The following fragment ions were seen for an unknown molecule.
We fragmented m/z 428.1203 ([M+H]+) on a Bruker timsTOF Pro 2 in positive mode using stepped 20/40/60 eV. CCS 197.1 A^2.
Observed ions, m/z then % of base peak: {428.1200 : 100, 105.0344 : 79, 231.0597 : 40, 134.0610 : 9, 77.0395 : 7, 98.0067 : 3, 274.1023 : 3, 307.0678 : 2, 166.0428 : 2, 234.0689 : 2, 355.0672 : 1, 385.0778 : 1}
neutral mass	427.1121
diagnostic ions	105.0344 = benzoyl; 77.0395 = phenyl
formula	C22H22ClN3O2S
rdbe	13
groups	amide, tertiary amine, benzene ring, morpholine, thiazole, aryl chloride
smiles	N(Cc1nc(CN2CCOC(c3cccc(Cl)c3)C2)cs1)C(=O)c1ccccc1
